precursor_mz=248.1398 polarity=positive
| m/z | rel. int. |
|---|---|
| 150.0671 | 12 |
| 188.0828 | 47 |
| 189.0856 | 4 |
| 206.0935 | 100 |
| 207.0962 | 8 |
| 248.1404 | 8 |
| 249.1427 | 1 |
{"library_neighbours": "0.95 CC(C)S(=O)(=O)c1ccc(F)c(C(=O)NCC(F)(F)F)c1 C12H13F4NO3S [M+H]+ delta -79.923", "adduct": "[M+H]+", "formula": "C13H17N3O2", "fragments": "206.0935 C10H12N3O2+; 188.0828 C10H10N3O+; 150.0671 C7H8N3O+", "smiles": "CCC(=O)Nc1cc(-c2ccco2)nn1C(C)C", "name": "N-[3-(furan-2-yl)-1-(propan-2-yl)-1H-pyrazol-5-yl]propanamide", "instrument": "Bruker timsTOF Pro 2", "collision_energy": "20 eV", "ccs": "158.9"}
